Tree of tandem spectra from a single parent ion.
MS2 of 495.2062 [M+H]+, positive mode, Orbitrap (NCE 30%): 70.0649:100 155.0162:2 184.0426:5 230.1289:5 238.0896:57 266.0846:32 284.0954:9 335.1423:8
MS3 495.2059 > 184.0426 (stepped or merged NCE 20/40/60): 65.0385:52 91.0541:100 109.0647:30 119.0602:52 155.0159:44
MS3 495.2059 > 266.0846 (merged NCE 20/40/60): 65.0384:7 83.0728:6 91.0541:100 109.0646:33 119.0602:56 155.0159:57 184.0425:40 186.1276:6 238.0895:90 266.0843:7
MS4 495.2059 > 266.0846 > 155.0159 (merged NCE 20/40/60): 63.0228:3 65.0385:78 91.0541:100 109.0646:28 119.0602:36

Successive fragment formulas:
C26H31N4O4S+ -(C18H21N3O2)-> C8H10NO2S+
C26H31N4O4S+ -(C13H15N3O)-> C13H16NO3S+ -(C6H9NO)-> C7H7O2S+
Formula: C26H30N4O4S
Smiles: Cc1ccc(S(=O)(=O)N2CCCC(C(=O)N3CCCC3c3nc(-c4ccccc4C)no3)C2)cc1
Name: 1-(4-METHYLBENZENESULFONYL)-3-{2-[3-(2-METHYLPHENYL)-1,2,4-OXADIAZOL-5-YL]PYRROLIDINE-1-CARBONYL}PIPERIDINE
